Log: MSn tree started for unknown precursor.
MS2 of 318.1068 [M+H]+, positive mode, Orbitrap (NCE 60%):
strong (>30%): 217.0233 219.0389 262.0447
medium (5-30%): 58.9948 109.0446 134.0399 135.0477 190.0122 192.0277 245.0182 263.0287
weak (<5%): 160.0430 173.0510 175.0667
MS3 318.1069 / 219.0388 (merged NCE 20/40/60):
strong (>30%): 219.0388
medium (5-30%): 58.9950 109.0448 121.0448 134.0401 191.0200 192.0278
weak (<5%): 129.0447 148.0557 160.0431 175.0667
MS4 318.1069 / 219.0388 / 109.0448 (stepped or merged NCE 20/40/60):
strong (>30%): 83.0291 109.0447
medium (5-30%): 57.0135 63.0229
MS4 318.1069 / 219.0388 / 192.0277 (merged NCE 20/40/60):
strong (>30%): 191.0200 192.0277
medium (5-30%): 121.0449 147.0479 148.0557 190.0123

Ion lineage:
C16H17FN3OS+, minus C5H9NO gives C11H8FN2S+, minus CHN gives C10H7FNS+
- Suggest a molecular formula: C16H16FN3OS
- Enter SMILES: c1cc(-c2cn3c(C(=O)NC(C)(C)C)csc3n2)ccc1F
